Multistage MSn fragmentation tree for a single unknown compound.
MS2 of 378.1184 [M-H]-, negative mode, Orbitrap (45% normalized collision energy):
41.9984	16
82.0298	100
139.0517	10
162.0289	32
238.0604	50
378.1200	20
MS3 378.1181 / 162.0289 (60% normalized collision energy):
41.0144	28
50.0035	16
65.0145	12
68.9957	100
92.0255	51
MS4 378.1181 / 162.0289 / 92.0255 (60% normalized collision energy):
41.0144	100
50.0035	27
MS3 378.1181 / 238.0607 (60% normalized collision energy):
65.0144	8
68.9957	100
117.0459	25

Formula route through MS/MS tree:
C17H15F3N5O2-, minus C12H12N2O2 gives C5H3F3N3-, minus CHF3 gives C4H2N3-
C17H15F3N5O2-, minus C6H8N2O2 gives C11H7F3N3-
1. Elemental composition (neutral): C17H16F3N5O2
2. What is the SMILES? O=C1CC(CNC(=O)c2cccc(Nc3nccc(C(F)(F)F)n3)c2)CN1
